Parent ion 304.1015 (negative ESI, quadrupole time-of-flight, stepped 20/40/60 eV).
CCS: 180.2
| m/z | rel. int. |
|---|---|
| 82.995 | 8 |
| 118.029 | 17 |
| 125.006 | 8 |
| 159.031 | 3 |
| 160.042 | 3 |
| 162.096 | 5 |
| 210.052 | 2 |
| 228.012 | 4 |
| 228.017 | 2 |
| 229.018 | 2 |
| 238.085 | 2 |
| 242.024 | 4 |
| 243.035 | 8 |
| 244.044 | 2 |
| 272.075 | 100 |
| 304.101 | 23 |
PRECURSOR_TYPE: [M-H]-. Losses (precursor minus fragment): CH4O (methanol) to 272.075. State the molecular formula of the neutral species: C16H19NO3S. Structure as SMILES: CCOc1ccc(C(COC)NC(=O)c2ccsc2)cc1.
